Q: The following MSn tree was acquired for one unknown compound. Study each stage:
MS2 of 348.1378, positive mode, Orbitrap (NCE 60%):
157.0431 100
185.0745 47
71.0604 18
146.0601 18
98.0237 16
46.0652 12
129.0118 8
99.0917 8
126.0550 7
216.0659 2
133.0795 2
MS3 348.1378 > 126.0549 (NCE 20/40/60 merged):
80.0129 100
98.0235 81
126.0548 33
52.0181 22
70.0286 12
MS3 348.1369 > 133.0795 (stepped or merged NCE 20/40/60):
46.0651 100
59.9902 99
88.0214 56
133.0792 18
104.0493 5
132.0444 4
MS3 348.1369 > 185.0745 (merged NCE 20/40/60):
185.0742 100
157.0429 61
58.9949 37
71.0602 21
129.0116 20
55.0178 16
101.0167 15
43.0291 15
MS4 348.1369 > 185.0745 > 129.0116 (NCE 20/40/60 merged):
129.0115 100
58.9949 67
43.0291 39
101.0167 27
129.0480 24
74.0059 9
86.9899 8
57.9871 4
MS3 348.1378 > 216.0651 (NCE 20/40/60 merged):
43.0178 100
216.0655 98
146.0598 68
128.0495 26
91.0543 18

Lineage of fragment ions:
C17H22N3O3S+ -(C11H14N2OS)-> C6H8NO2+
C17H22N3O3S+ -(C12H9NO3)-> C5H13N2S+
C17H22N3O3S+ -(C9H9NO2)-> C8H13N2OS+ -(C4H8)-> C4H5N2OS+
C17H22N3O3S+ -(C5H12N2S)-> C12H10NO3+
Adduct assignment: [M+H]+
Provide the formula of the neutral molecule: C17H21N3O3S
Output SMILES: CCN=C1SC(CC(=O)Nc2ccc(C(C)=O)cc2)C(=O)N1CC
